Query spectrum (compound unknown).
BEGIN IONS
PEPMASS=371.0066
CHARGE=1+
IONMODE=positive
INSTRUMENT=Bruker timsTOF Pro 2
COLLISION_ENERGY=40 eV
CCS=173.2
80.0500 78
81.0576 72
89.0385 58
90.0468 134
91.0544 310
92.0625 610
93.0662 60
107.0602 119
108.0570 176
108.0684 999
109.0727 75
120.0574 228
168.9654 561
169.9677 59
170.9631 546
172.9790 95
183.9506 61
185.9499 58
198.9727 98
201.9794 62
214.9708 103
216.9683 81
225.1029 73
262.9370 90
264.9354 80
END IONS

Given [M+H]+, one obtains M = 371.0066 - 1.0073 = 369.9993 Da.
Elemental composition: C14H15BrN2O3S, +1.8 ppm, RDBE 8.
Proposed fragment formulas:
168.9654 C7H6Br+, loss of C7H10N2O3S
120.0574 C8H8O+, loss of C6H8BrN2O2S
108.0684 C6H8N2+, loss of C8H8BrO3S
107.0602 C6H7N2+, loss of C8H9BrO3S
92.0625 C7H8+, loss of C7H8BrN2O3S
91.0544 C7H7+, loss of C7H9BrN2O3S
90.0468 C7H6+, loss of C7H10BrN2O3S
Observed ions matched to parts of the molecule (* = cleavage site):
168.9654 *c1cc(C)c(Br)cc1*
120.0574 *c1cc(*)c(OC)cc1C
108.0684 *Nc1ncccc1C
107.0602 *Nc1ncccc1C
Hence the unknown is COc1cc(C)c(Br)cc1S(=O)(=O)Nc1ncccc1C, corresponding to C14H15BrN2O3S.
